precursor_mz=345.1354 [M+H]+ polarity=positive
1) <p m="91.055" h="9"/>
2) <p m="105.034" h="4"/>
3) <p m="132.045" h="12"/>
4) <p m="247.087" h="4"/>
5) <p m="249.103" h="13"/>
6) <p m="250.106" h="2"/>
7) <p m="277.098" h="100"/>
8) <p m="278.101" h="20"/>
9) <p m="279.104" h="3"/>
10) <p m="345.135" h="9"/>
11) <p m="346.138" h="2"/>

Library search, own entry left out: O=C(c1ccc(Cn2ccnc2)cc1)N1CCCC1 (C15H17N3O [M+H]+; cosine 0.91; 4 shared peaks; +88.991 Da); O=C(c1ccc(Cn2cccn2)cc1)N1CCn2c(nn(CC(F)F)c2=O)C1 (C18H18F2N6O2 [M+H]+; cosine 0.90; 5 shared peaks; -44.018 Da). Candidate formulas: C20H16N4O2 (+2.3 ppm), C10H17FN10OS (-3.0 ppm), C20H24OS2 (+3.7 ppm), C17H26ClO3P (-7.8 ppm), C13H21FN6S2 (+8.2 ppm); 72 CHNOPSFCl formulas within 10 ppm. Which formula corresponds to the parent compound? C20H16N4O2. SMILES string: O=C(Nc1ccccc1Cn1cccn1)c1cc(-c2ccccc2)on1. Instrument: Bruker timsTOF Pro 2. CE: 20 eV. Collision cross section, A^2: 184.7.
